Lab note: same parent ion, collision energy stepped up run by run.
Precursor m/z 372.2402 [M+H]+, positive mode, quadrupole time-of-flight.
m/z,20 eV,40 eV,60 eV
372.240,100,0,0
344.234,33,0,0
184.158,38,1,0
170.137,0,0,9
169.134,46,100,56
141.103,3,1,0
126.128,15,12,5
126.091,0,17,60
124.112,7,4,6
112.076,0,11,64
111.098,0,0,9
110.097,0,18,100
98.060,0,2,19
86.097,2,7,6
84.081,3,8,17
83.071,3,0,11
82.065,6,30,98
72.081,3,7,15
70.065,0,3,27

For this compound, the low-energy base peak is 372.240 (C20H30N5O2+) and the high-energy base peak is 110.097 (C7H12N+).
FORMULA: C20H29N5O2
SMILES: COc1ccc(C)c(-c2cn(CC(=O)NC3CCN(C(C)C)CC3)nn2)c1
